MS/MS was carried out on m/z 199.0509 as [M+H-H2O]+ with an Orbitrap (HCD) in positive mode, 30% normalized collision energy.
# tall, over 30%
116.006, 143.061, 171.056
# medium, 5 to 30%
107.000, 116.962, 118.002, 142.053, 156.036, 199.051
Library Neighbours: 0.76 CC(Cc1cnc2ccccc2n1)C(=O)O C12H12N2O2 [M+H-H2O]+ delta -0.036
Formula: C11H8N2O3
Precursor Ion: C11H7N2O2+
Fragments: 171.056 C10H7N2O+, 143.061 C9H7N2+, 142.053 C9H6N2+
Smiles: c1(-c2cccnc2)ccc(C(=O)O)c(=O)[nH]1
